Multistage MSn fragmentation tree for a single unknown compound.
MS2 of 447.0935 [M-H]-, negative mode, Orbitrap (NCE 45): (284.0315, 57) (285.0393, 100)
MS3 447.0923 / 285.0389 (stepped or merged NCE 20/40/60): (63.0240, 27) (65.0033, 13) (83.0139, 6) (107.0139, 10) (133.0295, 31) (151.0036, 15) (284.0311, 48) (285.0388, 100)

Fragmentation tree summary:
C21H19O11-, minus C6H10O5 gives C15H9O6-
1. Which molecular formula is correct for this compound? C21H20O11
2. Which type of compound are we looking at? Phenylpropanoids and polyketides > Flavonoids > Flavonoid glycosides
3. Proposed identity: Cynaroside
4. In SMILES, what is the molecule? O=c1cc(-c2ccc(O)c(O)c2)oc2cc(OC3OC(CO)C(O)C(O)C3O)cc(O)c12
5. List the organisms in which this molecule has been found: Cynara cardunculus, Olea europaea, Daucus carota and others
